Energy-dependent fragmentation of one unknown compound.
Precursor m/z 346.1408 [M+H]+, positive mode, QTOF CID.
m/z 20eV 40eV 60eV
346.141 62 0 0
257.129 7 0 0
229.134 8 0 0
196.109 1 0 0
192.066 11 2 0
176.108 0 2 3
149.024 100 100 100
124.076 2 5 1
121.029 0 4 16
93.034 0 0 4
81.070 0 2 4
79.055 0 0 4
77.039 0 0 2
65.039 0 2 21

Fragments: 192.066 C10H10NO3+, 149.024 C8H5O3+, 121.029 C7H5O2+, 65.039 C5H5+
Formula: C17H19N3O5
Smiles: C(=O)(c1cccc2c1OCO2)N1CCOC(c2nnc(C(C)C)o2)C1
